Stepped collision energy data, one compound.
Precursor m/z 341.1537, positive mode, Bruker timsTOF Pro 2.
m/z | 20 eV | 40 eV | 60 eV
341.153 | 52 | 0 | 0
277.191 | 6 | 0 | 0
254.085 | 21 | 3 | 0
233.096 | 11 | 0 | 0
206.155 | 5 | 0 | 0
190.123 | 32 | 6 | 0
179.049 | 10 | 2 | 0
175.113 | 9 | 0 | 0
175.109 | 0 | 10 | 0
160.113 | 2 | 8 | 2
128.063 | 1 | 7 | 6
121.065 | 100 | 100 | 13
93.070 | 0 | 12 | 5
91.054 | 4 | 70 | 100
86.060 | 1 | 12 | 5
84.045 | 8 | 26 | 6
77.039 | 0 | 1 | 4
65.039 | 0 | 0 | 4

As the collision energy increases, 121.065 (C8H9O+) gives way to 91.054 (C7H7+) as the dominant ion.
Adduct:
[M+H]+
Which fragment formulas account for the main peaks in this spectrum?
254.085 C12H16NO3S+; 233.096 C9H17N2O3S+; 190.123 C12H16NO+; 121.065 C8H9O+; 93.070 C7H9+; 91.054 C7H7+; 86.060 C4H8NO+; 84.045 C4H6NO+
So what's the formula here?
C16H24N2O4S
Identify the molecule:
4-({2-[(2-methoxyphenyl)methyl]pyrrolidin-1-yl}sulfonyl)morpholine
Enter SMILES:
COc1ccccc1CC1CCCN1S(=O)(=O)N1CCOCC1
